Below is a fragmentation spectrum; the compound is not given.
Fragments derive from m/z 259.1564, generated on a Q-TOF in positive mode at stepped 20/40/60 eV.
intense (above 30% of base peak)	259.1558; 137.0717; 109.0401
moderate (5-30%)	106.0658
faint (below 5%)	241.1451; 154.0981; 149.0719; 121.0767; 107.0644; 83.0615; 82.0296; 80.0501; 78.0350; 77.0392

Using [M+H]+, the arithmetic 259.1564 - 1.0073 gives 258.1491 Da for M.
Entry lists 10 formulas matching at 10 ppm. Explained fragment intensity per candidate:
C11H19FN4O2 -0.3 ppm, 97%
C14H18N4O +4.1 ppm, 98%
C11H22N4OS -8.9 ppm, 98%
Rather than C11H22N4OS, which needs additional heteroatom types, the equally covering C14H18N4O is selected (+4.1 ppm, RDBE 8).
Sub-formulas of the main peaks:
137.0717 C7H9N2O+, loss of C7H10N2
109.0401 C5H5N2O+, loss of C9H14N2
106.0658 C7H8N+, loss of C7H11N3O
80.0501 C5H6N+, loss of C9H13N3O
Which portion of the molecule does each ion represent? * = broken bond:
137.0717 *C(=O)c1cnn(CC)c1C
109.0401 *C(=O)c1cnn(*)c1C
106.0658 *C(C)c1cccnc1
80.0501 *c1cccnc1
The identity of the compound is c1(C)c(C(=O)NC(C)c2cccnc2)cnn1CC, formula C14H18N4O.
